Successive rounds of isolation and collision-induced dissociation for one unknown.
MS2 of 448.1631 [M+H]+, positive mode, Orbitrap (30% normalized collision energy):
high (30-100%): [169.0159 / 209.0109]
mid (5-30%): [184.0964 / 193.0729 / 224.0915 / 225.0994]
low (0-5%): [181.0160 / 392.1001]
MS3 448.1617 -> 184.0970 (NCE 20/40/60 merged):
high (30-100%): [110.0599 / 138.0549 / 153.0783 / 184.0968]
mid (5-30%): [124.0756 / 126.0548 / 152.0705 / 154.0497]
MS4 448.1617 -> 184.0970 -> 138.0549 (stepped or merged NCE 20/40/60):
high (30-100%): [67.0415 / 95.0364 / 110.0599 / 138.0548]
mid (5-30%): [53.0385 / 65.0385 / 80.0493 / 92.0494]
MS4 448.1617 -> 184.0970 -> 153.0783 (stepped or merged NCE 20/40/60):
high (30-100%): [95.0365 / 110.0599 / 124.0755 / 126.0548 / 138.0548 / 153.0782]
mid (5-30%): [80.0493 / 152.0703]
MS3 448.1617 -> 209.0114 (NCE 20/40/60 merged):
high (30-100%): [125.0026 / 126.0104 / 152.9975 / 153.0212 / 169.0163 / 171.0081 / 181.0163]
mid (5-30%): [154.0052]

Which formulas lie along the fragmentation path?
C22H27ClN3O5+ -(C13H13ClN2O2)-> C9H14NO3+ -(C2H6O)-> C7H8NO2+
C22H27ClN3O5+ -(C13H13ClN2O2)-> C9H14NO3+ -(CH3O)-> C8H11NO2+
C22H27ClN3O5+ -(C13H21NO3)-> C9H6ClN2O2+
Provide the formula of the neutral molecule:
C22H26ClN3O5
Structure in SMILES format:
COc1cc(NC(=O)Cn2c3ccc(Cl)cc3c(=O)n2C(C)(C)C)cc(OC)c1OC
